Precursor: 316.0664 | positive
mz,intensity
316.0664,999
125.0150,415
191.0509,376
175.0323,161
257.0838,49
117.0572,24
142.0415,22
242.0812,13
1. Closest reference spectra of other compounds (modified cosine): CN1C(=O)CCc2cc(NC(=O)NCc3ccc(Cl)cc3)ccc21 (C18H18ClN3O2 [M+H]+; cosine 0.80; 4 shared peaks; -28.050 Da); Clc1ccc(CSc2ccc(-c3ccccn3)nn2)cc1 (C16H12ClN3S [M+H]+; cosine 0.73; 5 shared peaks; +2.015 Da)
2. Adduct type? [M+H]+
3. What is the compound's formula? C16H14ClN3S
4. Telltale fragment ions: 125.0150 = chlorobenzyl
5. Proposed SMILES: Nn1cc(-c2ccccc2)nc1SCc1ccccc1Cl
6. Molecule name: 2-[(2-chlorobenzyl)sulfanyl]-4-phenyl-1H-imidazol-1-amine
7. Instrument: Orbitrap ID-X
8. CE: NCE 20
